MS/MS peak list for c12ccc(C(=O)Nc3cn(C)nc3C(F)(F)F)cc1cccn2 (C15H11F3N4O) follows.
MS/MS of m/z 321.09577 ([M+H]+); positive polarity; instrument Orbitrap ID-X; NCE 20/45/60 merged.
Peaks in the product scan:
321.09549 38 C15H12F3N4O+
301.08960 18 C15H11F2N4O+
281.08322 2 C15H10FN4O+
148.05532 4
129.05687 6
128.04901 100 C9H6N+
